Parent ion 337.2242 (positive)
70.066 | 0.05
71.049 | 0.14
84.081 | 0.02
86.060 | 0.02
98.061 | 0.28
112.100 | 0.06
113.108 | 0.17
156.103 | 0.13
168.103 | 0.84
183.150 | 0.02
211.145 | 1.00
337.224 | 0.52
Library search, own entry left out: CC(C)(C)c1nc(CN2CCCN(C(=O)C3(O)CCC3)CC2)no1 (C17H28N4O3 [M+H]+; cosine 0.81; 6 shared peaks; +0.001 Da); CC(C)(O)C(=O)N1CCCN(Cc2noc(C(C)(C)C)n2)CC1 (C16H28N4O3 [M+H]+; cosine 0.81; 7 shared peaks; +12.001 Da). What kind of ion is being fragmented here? [M+H]+. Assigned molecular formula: C17H28N4O3. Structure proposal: CC(C)(C)c1nc(CN2CCCN(C(=O)C3CCCO3)CC2)no1. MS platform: Bruker timsTOF Pro 2. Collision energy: 20/40/60 eV combined. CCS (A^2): 179.8.
